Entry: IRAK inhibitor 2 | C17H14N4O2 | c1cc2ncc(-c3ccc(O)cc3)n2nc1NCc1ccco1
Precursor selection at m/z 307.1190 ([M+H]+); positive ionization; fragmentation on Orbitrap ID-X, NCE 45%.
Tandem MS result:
{"peaks": [[227.093,100,"C12H11N4O+"],[226.085,55],[81.033,45,"C5H5O+"],[307.119,21,"C17H15N4O2+"],[212.082,19,"C12H10N3O+"],[199.074,11],[134.060,6],[279.124,6,"C16H15N4O+"],[239.093,4,"C13H11N4O+"],[225.077,3,"C12H9N4O+"],[96.044,3,"C5H6NO+"],[53.039,3,"C4H5+"]]}
